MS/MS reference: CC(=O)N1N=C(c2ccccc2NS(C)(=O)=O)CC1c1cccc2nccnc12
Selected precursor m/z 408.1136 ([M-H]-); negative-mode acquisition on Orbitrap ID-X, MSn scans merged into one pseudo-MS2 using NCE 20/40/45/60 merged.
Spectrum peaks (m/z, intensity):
S (>30%):
63.962 [O2S-] / 78.985 [CH3O2S-] / 115.042 [C8H5N-] / 143.061 / 158.072 / 186.066 / 271.098 [C17H11N4-] / 408.112 [C20H18N5O3S-]
M (5-30%):
58.029 [C2H4NO-] / 78.973 [HNO2S-] / 93.996 [CH4NO2S-] / 144.056 / 244.087 / 256.086 / 258.102 / 328.119 [C19H14N5O-]
